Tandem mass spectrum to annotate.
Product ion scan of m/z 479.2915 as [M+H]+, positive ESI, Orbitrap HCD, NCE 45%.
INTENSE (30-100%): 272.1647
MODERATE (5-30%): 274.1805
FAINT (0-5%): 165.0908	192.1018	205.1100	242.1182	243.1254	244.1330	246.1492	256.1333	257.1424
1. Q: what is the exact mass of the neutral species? 478.2832
2. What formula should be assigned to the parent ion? C29H39N2O4+
3. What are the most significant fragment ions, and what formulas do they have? 274.1805 C17H24NO2+; 272.1647 C17H22NO2+; 244.1330 C15H18NO2+; 192.1018 C11H14NO2+; 165.0908 C10H13O2+
4. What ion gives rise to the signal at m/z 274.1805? C17H24NO2+
5. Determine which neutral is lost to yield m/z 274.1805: C12H15NO2
6. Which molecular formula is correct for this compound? C29H38N2O4
7. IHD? 12
8. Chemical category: Emetine alkaloids
9. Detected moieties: methoxy, tertiary amine, benzene ring, piperidine
10. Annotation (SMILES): CCC1CN2CCc3cc(OC)c(OC)cc3C2CC1CC1=NCCc2cc(OC)c(OC)cc21
